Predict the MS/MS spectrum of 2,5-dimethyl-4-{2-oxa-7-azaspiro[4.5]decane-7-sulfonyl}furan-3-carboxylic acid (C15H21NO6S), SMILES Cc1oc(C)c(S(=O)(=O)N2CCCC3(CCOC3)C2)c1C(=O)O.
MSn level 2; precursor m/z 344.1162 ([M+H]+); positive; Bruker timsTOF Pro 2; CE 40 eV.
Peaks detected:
Abundant, above 30% of base peak | 139.0995 [C8H13NO+] 187.0062 [C7H7O4S+]
Less abundant, 5-30% | 79.0550 [C6H7+] 81.0705 [C6H9+] 82.0658 [C5H8N+] 83.0734 [C5H9N+] 96.0808 [C6H10N+] 109.0889 [C7H11N+] 110.0970 [C7H12N+] 111.0685 [C6H9NO+] 138.0916 [C8H12NO+] 150.9852 [C7H3O2S+] 154.0867 168.9955 [C7H5O3S+] 214.0174 [C8H8NO4S+]
Low abundance, below 5% | 81.0338 [C5H5O+] 108.0813 [C7H10N+] 109.0655 [C7H9O+] 111.1045 [C7H13N+] 113.0059 [C5H5OS+]
